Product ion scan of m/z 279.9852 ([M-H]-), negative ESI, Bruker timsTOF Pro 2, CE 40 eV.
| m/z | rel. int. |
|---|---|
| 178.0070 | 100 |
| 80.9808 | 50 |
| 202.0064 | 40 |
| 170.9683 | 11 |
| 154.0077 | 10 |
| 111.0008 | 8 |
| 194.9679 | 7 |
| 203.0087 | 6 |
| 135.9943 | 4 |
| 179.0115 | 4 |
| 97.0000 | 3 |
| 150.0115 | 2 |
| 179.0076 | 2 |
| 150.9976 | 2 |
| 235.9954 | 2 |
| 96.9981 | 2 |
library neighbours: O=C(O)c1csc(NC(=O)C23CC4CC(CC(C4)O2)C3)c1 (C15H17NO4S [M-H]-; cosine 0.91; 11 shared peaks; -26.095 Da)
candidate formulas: C8H9FNO5PS (+0.6 ppm), C12H8ClNO3S (+4.0 ppm), C10H4FN3O4S (+6.5 ppm), C5H8ClF3N3O3P (-6.8 ppm), C8H12NO4PS2 (-7.3 ppm); 49 CHNOPSFCl formulas within 10 ppm
formula: C12H8ClNO3S
precursor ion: C12H7ClNO3S-
fragments: 154.0077 C7H5ClNO-; 111.0008 C6H4Cl-; 97.0000 C4H3NS-; 80.9808 C4HS-
smiles: O=C(O)c1csc(NC(=O)c2ccc(Cl)cc2)c1
